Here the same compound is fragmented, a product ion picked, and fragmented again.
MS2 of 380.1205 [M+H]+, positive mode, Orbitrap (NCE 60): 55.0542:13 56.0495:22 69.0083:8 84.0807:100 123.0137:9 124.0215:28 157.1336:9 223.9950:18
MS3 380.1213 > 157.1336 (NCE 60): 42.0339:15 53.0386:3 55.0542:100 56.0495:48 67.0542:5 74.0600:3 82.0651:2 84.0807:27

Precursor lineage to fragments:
C16H22N5O2S2+ -(C8H5N3OS2)-> C8H17N2O+
1. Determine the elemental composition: C16H21N5O2S2
2. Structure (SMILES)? C(=O)(Nc1nc(-c2sccc2C)ns1)N1CCC(N(C)C(C)=O)CC1
